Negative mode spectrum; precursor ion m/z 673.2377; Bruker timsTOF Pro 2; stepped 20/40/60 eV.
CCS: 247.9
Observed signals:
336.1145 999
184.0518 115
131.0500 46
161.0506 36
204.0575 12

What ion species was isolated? [2M-H]-
Can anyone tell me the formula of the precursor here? C38H31F2N6O4-
Which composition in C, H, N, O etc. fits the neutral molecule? C19H16FN3O2
Functional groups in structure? amide; phenol; benzene ring; pyrazole; aryl fluoride
In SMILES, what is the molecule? O=C(NC1CCc2ccc(O)cc21)c1c[nH]nc1-c1ccccc1F
